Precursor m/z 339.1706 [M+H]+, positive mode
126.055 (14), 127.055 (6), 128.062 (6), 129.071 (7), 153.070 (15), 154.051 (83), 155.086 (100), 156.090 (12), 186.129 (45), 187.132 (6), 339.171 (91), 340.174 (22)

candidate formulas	C20H22N2O3 (+0.8 ppm), C17H26ClF3O (+2.6 ppm), C19H27ClO3 (-4.6 ppm); 45 CHNOPSFCl formulas within 10 ppm
formula	C20H22N2O3
fragments	186.129 C13H16N+; 155.086 C12H11+; 154.051 C7H8NO3+; 153.070 C12H9+; 126.055 C6H8NO2+
name	3-(2,5-dioxopyrrolidin-1-yl)-N-methyl-N-[2-(naphthalen-1-yl)ethyl]propanamide
smiles	CN(CCc1cccc2ccccc12)C(=O)CCN1C(=O)CCC1=O
instrument	Bruker timsTOF Pro 2
collision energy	20/40/60 eV combined
ccs	173.3
